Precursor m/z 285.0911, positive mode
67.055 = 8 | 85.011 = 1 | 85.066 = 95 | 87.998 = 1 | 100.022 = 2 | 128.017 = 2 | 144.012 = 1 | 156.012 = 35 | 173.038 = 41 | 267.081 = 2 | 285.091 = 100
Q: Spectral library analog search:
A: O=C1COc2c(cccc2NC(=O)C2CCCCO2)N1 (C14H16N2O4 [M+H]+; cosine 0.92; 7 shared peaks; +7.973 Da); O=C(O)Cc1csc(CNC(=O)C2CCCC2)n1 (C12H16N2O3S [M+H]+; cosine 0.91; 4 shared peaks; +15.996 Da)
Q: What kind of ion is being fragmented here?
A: [M+H]+
Q: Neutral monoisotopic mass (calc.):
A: 284.0831
Q: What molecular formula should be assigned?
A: C12H16N2O4S
Q: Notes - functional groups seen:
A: carboxylic acid; amide; thiazole
Q: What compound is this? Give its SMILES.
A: Cc1nc(CNC(=O)C2CCCCO2)sc1C(=O)O
Q: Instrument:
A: Bruker timsTOF Pro 2
Q: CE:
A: 20/40/60 eV combined
Q: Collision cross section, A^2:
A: 166.2
